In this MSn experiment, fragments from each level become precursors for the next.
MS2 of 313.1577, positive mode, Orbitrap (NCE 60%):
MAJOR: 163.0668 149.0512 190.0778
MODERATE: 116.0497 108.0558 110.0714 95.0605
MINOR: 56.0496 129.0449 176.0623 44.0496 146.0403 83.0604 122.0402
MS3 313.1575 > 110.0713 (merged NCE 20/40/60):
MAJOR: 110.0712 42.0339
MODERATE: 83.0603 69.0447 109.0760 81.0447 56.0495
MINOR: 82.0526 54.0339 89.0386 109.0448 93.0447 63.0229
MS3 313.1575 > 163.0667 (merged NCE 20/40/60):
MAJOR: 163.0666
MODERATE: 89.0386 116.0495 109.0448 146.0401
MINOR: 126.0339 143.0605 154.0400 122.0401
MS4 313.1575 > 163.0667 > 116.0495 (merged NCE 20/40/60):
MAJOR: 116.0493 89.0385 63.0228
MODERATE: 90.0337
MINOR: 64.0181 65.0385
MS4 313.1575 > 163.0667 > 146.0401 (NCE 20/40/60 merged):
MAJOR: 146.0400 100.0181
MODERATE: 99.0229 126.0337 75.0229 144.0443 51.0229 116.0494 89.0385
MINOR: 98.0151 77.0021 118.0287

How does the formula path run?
C16H18FN6+ -(C11H10FN3)-> C5H8N3+
{"adduct": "[M+H]+", "formula": "C16H17FN6", "smiles": "Cn1cc(N2CCN(c3ncnc4c(F)cccc34)CC2)cn1"}
